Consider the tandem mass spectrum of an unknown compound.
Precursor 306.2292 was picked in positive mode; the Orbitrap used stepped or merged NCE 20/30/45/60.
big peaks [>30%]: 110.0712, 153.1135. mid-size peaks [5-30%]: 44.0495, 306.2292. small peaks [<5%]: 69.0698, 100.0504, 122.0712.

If [M+H]+ is correct, the neutral compound is 306.2292 - 1.0073 = 305.2219 Da.
Tolerance 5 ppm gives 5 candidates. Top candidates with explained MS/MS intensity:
C16H27N5O +1.2 ppm, 100%
C13H28FN5O2 -2.6 ppm, 8%
C14H32N3O2P -4.2 ppm, 8%
Note: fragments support C16H27N5O best. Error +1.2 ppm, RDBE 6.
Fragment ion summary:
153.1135 C7H13N4+, loss of C9H15NO
110.0712 C5H8N3+, loss of C11H20N2O
44.0495 C2H6N+, loss of C14H22N4O
Substructure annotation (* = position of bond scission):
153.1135 *N(C)Cc1nnc2n1CCC2
110.0712 *c1nnc2n1CCC2
Structure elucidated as CN(Cc1nnc2n1CCC2)C(=O)NC1CCCCCCC1; its formula is C16H27N5O.
